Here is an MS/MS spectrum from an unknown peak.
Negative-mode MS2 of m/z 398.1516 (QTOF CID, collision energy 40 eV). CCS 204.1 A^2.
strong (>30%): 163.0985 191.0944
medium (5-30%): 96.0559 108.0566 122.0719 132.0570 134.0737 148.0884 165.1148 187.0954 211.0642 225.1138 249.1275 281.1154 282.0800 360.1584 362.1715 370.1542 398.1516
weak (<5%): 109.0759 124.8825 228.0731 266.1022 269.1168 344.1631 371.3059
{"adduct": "[M-H]-", "neutral_mass": "399.1574", "precursor_ion": "C19H21ClN7O-", "fragments": "191.0944 C9H11N4O-; 163.0985 C8H11N4-; 148.0884 C8H10N3-; 122.0719 C6H8N3-; 108.0566 C5H6N3-", "formula": "C19H22ClN7O", "rdbe": "12", "groups": "amide; pyridine; piperidine; pyrazole; aryl chloride", "smiles": "c1(-n2nc(C)cc2C)ccc(Cl)c(C(=O)N2CCCC(c3n[nH]c(C)n3)C2)n1"}
